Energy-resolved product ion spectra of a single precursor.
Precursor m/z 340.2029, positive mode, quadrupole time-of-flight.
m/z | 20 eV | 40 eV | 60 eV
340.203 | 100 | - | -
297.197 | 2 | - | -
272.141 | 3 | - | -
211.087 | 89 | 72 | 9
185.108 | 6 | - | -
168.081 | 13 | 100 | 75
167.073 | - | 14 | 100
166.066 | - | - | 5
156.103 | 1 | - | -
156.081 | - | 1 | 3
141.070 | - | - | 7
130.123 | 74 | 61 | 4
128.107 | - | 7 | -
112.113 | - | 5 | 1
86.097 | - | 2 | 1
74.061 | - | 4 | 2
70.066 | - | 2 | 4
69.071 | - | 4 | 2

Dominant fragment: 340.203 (C20H26N3O2+) at low energy, 167.073 (C12H9N+) at high energy.
In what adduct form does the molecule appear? [M+H]+
Peak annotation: 211.087 C13H11N2O+, 168.081 C12H10N+, 167.073 C12H9N+, 130.123 C7H16NO+
Give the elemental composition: C20H25N3O2
Identify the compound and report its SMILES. CCC1(C)CN(C(=O)NCc2cccc(-c3ccccn3)c2)CCO1
